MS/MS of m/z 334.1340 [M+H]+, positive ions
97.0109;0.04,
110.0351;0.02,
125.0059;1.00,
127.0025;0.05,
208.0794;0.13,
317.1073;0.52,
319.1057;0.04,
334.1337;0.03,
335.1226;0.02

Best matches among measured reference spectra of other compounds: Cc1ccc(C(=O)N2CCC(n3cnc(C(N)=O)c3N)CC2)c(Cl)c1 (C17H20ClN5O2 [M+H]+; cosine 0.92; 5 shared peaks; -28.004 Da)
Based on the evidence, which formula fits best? C15H19N5O2S
State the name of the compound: 5-amino-1-[1-(4-methylthiophene-2-carbonyl)piperidin-4-yl]-1H-imidazole-4-carboxamide
In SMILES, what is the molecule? Cc1csc(C(=O)N2CCC(n3cnc(C(N)=O)c3N)CC2)c1
Instrument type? Bruker timsTOF Pro 2
CE: stepped 20/40/60 eV
Collision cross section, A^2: 184.7
